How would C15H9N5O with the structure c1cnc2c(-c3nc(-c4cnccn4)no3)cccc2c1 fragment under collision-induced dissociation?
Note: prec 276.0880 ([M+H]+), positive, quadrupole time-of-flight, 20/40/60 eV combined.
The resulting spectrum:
(75.024) 3 / (77.040) 7 <C6H5+> / (101.039) 18 / (102.036) 4 / (128.050) 76 <C9H6N+> / (156.045) 100 / (276.089) 23 <C15H10N5O+>
CCS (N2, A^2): 158.8
